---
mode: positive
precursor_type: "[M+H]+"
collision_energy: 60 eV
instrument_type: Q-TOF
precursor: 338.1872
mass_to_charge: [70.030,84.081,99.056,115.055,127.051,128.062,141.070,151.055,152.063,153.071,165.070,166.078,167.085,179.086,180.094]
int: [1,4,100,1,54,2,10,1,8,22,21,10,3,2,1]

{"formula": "C20H23N3O2", "diagnostic_ions": "84.081 = tetrahydropyridinium (piperidine type)", "smiles": "O=C1CNC(=O)N1CCN1CCC(c2cccc3ccccc23)CC1", "name": "3-{2-[4-(naphthalen-1-yl)piperidin-1-yl]ethyl}imidazolidine-2,4-dione"}
